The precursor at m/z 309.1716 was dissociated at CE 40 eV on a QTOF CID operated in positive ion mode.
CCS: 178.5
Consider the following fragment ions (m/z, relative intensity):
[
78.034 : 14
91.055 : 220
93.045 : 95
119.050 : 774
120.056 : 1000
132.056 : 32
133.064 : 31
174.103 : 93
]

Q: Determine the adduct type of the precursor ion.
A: [M+H]+
Q: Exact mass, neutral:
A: 308.1637
Q: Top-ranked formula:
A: C18H20N4O
Q: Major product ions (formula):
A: 174.103 C10H12N3+, 132.056 C7H6N3+, 120.056 C6H6N3+, 119.050 C8H7O+, 91.055 C7H7+
Q: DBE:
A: 11
Q: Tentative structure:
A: CCCC(NC(=O)c1ccccc1C)c1nnc2ccccn12
Q: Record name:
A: 2-methyl-N-(1-{[1,2,4]triazolo[4,3-a]pyridin-3-yl}butyl)benzamide
